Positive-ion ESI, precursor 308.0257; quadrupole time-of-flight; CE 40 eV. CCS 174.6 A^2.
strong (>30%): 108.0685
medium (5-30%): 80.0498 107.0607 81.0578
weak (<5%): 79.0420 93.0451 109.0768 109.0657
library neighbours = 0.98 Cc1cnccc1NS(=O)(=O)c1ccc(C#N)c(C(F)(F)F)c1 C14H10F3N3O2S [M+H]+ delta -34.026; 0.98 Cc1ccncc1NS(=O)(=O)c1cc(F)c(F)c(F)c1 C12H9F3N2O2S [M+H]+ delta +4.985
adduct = [M+H]+
candidate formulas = C13H10ClN3O2S (+0.6 ppm), C12H7FN3O4P (+8.5 ppm), C15H8ClF2NO2 (-8.9 ppm), C9H16Cl2FNO3S (-9.0 ppm); 68 CHNOPSFCl formulas within 10 ppm
formula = C13H10ClN3O2S
precursor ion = C13H11ClN3O2S+
fragments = 108.0685 C6H8N2+, 107.0607 C6H7N2+, 80.0498 C5H6N+
smiles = Clc1cc(S(=O)(=O)Nc2ccncc2C)ccc1C#N
